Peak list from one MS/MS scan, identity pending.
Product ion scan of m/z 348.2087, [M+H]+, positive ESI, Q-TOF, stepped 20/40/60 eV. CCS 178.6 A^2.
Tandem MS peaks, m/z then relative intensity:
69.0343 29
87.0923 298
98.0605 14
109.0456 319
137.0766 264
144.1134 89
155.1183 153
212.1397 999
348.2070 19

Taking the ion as [M+H]+, the neutral mass is 348.2087 - 1.0073 = 347.2014 Da.
formula_candidates=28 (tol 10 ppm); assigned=C19H26FN3O2; error=+1.5 ppm; rdbe=8
Top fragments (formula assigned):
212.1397 C10H18N3O2+, loss of C9H9F
155.1183 C8H15N2O+, loss of C11H12FNO
144.1134 C6H14N3O+, loss of C13H13FO
137.0766 C9H10F+, loss of C10H17N3O2
109.0456 C7H6F+, loss of C12H21N3O2; fluorobenzyl
87.0923 C4H11N2+, loss of C15H16FNO2
The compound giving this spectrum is 1-(4-cyclopropanecarbonylpiperazin-1-yl)-2-{[2-(3-fluorophenyl)propan-2-yl]amino}ethan-1-one, C19H26FN3O2, SMILES CC(C)(NCC(=O)N1CCN(C(=O)C2CC2)CC1)c1cccc(F)c1.
